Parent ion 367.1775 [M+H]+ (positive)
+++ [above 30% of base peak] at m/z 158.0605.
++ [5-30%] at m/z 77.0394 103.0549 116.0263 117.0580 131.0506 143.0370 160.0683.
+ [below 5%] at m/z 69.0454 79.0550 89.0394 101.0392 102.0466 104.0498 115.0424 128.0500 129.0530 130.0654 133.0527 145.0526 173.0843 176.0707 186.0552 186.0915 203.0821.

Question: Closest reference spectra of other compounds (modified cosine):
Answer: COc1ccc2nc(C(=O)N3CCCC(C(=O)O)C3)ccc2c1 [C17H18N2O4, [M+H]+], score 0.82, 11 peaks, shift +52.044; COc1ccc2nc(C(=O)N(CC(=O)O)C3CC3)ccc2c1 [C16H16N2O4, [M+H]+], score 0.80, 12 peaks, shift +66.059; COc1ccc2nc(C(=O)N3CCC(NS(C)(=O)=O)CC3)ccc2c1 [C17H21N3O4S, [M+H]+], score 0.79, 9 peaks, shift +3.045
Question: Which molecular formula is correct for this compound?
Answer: C20H22N4O3
Question: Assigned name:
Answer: rac-N-[(1R,2R)-2-hydroxy-4-[(1H-pyrazol-1-yl)methyl]cyclopentyl]-7-methoxyquinoline-4-carboxamide
Question: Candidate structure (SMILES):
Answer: COc1ccc2c(C(=O)NC3CC(Cn4cccn4)CC3O)ccnc2c1
Question: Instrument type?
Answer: Bruker timsTOF Pro 2
Question: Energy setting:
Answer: 60 eV
Question: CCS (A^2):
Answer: 189.1
